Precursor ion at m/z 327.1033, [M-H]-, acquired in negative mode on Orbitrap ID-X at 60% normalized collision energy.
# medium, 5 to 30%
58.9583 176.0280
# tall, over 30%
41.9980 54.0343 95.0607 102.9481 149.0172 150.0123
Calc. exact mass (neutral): 328.1106
Possible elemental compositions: C15H16N6OS (-0.2 ppm), C9H15F3N6O4 (-0.3 ppm), C13H25ClO5S (-1.7 ppm), C9H19Cl2FN8 (+3.7 ppm); 32 CHNOPSFCl formulas within 5 ppm
Give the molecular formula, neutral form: C15H16N6OS
Write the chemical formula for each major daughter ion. 149.0172 C7H5N2S-; 54.0343 C3H4N-; 41.9980 CNO-
Best-matching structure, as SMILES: c1cc2ncnc(N3CC(NC(=O)c4cc(C)nn4C)C3)c2s1
